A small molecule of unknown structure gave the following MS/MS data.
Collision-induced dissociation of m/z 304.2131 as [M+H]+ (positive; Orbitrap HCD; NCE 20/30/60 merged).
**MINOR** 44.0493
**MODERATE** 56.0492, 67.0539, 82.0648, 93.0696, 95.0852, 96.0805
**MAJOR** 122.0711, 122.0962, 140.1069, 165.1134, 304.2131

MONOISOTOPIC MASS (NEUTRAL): 303.2059
Write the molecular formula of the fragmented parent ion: C16H26N5O+
Base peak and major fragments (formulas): 165.1134 C8H13N4+; 140.1069 C8H14NO+; 122.0962 C8H12N+; 122.0711 C6H8N3+; 56.0492 C3H6N+
Give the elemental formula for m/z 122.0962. C8H12N+
Neutral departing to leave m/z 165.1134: C8H13NO
Which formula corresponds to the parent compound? C16H25N5O
Degree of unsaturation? 7
Which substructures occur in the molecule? amide; secondary amine; aniline nitrogen; piperidine; piperazine
Report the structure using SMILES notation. O=C(CCC1CCNCC1)N1CCN(c2cnccn2)CC1
